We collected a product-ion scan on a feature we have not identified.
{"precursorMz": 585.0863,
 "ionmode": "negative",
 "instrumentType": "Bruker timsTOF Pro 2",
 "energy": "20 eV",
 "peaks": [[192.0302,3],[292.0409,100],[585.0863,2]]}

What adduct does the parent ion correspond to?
[2M-H]-
Which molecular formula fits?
C12H11N3O4S
Identify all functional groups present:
carboxylic acid, amide, benzene ring
Resolved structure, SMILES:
Cc1nnsc1C(=O)Nc1cccc(OCC(=O)O)c1
